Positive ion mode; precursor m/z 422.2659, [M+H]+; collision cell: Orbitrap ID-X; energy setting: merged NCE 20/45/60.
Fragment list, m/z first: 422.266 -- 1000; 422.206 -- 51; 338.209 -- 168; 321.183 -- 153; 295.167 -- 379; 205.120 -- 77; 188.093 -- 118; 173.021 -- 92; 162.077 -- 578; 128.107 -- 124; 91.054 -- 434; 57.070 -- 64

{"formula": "C23H31N7O", "smiles": "CC(C)CC(=O)NCCn1ncc2c(N3CCN(Cc4ccccc4)CC3)ncnc21"}
